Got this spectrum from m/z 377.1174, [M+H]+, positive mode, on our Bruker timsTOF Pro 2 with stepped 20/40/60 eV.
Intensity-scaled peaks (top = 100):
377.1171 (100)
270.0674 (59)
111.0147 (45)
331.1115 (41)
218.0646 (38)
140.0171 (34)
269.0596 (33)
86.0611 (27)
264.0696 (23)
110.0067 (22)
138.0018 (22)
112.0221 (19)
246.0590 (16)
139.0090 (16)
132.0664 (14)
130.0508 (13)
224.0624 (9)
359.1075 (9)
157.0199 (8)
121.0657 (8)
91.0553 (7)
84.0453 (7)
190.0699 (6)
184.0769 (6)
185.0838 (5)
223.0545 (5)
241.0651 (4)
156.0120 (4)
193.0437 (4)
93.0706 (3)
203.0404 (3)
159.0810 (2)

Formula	C18H20N2O5S
Smiles	Cc1ccc(OCc2nc(CC(=O)N3CCOCC3C(=O)O)cs2)cc1
Name	4-(2-{2-[(4-methylphenoxy)methyl]-1,3-thiazol-4-yl}acetyl)morpholine-3-carboxylic acid
